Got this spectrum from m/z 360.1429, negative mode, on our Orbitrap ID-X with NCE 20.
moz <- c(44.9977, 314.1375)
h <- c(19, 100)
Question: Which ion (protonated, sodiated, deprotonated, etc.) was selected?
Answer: [M+HCOO]-
Question: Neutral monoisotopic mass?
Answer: 315.1446
Question: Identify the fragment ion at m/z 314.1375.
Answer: C16H19F3NO2-
Question: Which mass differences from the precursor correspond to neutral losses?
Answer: CH2O2 (formic acid from the adduct) to 314.1375
Question: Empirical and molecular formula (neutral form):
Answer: C16H20F3NO2
Question: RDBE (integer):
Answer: 6
Question: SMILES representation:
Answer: CC(C)(NC(=O)c1ccc(C(F)F)c(F)c1)C1CCOCC1
